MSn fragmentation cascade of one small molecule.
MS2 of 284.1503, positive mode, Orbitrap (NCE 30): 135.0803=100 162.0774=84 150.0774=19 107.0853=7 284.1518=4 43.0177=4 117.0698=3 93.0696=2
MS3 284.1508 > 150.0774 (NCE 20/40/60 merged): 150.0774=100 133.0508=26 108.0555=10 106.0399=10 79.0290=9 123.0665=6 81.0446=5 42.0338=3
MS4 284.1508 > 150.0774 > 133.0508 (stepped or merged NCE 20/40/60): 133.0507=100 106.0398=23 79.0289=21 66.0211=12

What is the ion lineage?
C15H18N5O+ -(C9H10O)-> C6H8N5+ -(H3N)-> C6H5N4+
Q: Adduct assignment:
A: [M+H-H2O]+
Q: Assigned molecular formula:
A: C15H19N5O2
Q: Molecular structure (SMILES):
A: Cc1cc(C(O)CCNc2ncnc3c2ncn3C)c(C)o1
